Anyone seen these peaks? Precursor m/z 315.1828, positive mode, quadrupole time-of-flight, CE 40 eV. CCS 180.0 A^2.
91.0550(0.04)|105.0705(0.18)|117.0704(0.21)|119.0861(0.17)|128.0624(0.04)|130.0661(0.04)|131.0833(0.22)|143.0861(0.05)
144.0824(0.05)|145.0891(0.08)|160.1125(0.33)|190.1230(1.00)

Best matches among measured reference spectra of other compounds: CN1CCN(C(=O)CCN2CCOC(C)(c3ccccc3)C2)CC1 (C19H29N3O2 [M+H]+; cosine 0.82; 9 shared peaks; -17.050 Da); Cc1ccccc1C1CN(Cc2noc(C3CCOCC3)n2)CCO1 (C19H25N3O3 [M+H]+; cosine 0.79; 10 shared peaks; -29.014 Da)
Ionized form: [M+H]+
Possible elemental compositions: C14H23FN4O3 (+0.3 ppm), C16H27ClN2O2 (-1.9 ppm), C17H22N4O2 (+4.0 ppm), C14H26N4O2S (-6.8 ppm); 26 CHNOPSFCl formulas within 10 ppm
Top-ranked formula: C17H22N4O2
Assigned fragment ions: 190.1230 C12H16NO+, 160.1125 C11H14N+, 119.0861 C9H11+, 117.0704 C9H9+, 105.0705 C8H9+
Unsaturation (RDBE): 9
Substructures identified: tertiary amine; benzene ring; morpholine
Output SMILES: Cc1ccccc1C1CN(Cc2nnc3n2CCOC3)CCO1
